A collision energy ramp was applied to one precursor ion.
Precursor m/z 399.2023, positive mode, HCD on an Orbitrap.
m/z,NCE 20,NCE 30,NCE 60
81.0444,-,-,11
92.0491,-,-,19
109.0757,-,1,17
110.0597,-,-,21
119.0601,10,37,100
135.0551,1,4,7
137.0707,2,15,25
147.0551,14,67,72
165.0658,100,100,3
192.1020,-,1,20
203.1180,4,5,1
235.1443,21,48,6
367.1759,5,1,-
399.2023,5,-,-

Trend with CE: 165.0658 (C8H9N2O2+) dominant early, 119.0601 (C7H7N2+) dominant late.
Ionization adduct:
[M+H]+
What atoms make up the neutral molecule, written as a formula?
C21H26N4O4
Annotated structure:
COC(=O)c1ccc(N2CCN(C(=O)c3cn[nH]c3C3CCCO3)C(C)C2)cc1
